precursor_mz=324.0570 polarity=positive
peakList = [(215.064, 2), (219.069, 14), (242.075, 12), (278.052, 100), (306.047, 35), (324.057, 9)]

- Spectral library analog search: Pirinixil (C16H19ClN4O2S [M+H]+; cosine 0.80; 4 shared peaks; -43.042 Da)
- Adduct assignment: [M+H]+
- Computed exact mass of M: 323.0495
- Candidate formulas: C14H14ClN3O2S (+0.6 ppm), C9H17ClF3N3S2 (-2.3 ppm), C8H18FNO7S2 (-3.6 ppm), C15H6F5N3 (+4.8 ppm); 43 CHNOPSFCl formulas within 5 ppm
- Identify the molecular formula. C14H14ClN3O2S
- Determine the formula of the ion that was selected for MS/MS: C14H15ClN3O2S+
- Major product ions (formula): 306.047 C14H13ClN3OS+, 278.052 C13H13ClN3S+, 242.075 C13H12N3S+
- Any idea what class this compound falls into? Organosulfur compounds > Thioethers > Aryl thioethers
- What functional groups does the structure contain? carboxylic acid, aniline nitrogen, thioether, benzene ring, pyrimidine, aryl chloride
- Structure, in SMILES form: Cc1cccc(Nc2cc(Cl)nc(SCC(=O)O)n2)c1C
- Name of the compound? Pirinixic acid
- MS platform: Orbitrap ID-X
- Energy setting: NCE 30
